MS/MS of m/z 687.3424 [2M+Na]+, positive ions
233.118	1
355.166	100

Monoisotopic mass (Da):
332.1761
Candidate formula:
C16H21FN6O
MS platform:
Bruker timsTOF Pro 2
Collision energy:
20/40/60 eV combined
Collision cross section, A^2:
244.1
